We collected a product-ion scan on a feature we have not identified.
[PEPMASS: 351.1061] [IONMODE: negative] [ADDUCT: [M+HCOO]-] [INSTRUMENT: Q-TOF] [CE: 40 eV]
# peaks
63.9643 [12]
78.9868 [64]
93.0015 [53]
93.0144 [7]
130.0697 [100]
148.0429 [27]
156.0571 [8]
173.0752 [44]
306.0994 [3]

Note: [M+HCOO]- assumed; M = 351.1061 - 44.9982 = 306.1079 Da.
formula_candidates=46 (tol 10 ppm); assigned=C12H22N2O3S2; error=+2.3 ppm; rdbe=3
Top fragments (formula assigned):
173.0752 C7H13N2OS-, loss of C6H10O4S
148.0429 C5H10NO2S-, loss of C8H13NO3S
130.0697 C6H12NS-, loss of C7H11NO5S
93.0015 C2H5O2S-, loss of C11H18N2O3S
78.9868 CH3O2S-, loss of C12H20N2O3S
These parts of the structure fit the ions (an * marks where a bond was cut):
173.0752 *NC(=O)NCC1(C)CCCS1
148.0429 *NC1CCCS(=O)(=O)C1
130.0697 *NCC1(C)CCCS1
Identified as CC1(CNC(=O)NC2CCCS(=O)(=O)C2)CCCS1 (molecular formula C12H22N2O3S2).
